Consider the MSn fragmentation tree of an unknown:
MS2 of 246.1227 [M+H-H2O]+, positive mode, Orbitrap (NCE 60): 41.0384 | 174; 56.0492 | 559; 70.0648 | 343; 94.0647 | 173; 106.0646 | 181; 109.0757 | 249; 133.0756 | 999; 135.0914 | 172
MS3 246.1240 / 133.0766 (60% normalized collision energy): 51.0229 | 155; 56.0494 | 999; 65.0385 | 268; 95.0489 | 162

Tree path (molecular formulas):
C13H16N3O2+, minus C5H7NO2 gives C8H9N2+
FORMULA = C13H17N3O3
SMILES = Cc1c(C2C(C(=O)O)CC(=O)N2C2CC2)cnn1C
